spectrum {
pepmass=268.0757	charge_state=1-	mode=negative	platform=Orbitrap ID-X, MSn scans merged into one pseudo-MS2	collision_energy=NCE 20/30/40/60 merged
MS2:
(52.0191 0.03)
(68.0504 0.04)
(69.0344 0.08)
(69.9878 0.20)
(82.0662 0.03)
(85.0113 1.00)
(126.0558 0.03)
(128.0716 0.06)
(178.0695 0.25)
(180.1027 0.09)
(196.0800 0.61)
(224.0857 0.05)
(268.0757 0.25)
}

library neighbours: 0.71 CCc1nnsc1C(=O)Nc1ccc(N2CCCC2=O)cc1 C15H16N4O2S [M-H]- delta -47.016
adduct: [M-H]-
neutral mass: 269.0834
candidate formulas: C6H16ClN7OS (+1.6 ppm), C11H15N3O3S (-1.6 ppm), C13H16ClNO3 (+4.1 ppm); 14 CHNOPSFCl formulas within 5 ppm
formula: C11H15N3O3S
fragments: 224.0857 C10H14N3OS-, 128.0716 C6H10NO2-, 126.0558 C6H8NO2-, 82.0662 C5H8N-, 69.0344 C4H5O-, 68.0504 C4H6N-
rdbe: 6
groups: carboxylic acid; amide; piperidine
smiles: CCc1nnsc1C(=O)N1CCCC(C(=O)O)C1
